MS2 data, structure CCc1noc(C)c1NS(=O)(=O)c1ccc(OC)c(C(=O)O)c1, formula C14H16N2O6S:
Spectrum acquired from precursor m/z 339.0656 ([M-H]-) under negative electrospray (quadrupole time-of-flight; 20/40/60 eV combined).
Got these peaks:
76.0315 0.02 (C6H4-); 92.0267 0.02 (C6H4O-); 107.0498 0.14 (C7H7O-); 121.0287 0.04 (C7H5O2-); 136.0169 0.06 (C7H4O3-); 139.9933 0.11 (C6H4O2S-); 141.0017 0.22 (C6H5O2S-); 171.0121 1.00 (C7H7O3S-); 215.0027 0.05 (C8H7O5S-)
CCS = 189.0
